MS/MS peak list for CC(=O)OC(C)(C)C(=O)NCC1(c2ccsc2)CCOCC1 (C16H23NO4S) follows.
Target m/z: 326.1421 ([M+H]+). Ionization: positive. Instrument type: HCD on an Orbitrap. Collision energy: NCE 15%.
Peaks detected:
{"ms2": [[86.0594, 4], [97.0642, 5], [125.0413, 12], [129.0539, 4], [198.0943, 4], [221.0992, 4], [236.1102, 4], [238.1258, 45], [249.0942, 3], [266.1208, 100], [284.1317, 12], [326.1410, 12]]}
